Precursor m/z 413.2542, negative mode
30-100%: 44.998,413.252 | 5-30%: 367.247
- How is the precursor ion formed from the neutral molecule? [M+HCOO]-
- Formulas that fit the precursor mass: C21H36O5 (-0.8 ppm), C22H37FOS (+2.9 ppm), C22H40S2 (-3.1 ppm), C14H33FN6O4 (+3.4 ppm); 13 CHNOPSFCl formulas within 5 ppm
- Which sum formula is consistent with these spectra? C21H36O5
- Parent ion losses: CH2O2 (formic acid from the adduct) to 367.247
- What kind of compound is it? Lipids and lipid-like molecules > Steroids and steroid derivatives > Hydroxysteroids
- SMILES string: OC1(C(O)CO)CCC2C3CCC4CC(O)CCC4(C)C3C(O)CC21C
- Identity: Cortol
- Instrument: Orbitrap ID-X
- Which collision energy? NCE 20/30/60 merged
